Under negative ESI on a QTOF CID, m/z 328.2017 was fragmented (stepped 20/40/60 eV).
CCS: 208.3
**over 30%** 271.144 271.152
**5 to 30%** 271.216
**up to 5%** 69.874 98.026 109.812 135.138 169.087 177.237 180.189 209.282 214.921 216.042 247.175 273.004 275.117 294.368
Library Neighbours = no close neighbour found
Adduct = [M-H]-
Formula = C19H27N3O2
Groups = amide; primary amine; benzene ring
Smiles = CCCC(CCc1ccccc1)NC(=O)c1conc1C(C)(C)N
